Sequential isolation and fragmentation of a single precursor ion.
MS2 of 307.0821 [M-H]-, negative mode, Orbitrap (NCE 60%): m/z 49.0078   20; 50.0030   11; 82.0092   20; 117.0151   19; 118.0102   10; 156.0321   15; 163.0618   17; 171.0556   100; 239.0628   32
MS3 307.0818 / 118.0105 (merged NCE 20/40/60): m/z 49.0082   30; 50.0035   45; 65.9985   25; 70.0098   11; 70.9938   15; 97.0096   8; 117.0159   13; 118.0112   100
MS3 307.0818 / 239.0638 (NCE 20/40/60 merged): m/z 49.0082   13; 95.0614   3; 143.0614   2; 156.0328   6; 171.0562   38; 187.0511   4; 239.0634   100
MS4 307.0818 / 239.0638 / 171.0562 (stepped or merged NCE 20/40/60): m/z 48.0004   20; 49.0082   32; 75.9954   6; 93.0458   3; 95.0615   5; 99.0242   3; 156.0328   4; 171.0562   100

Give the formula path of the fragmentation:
C11H11F4N4O2-, minus C7H9F2N3O gives C4H2F2NO-
1. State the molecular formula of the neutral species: C11H12F4N4O2
2. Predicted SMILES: Cc1cc(C(=O)N2N=C(C(F)F)CC2(O)C(F)F)nn1C
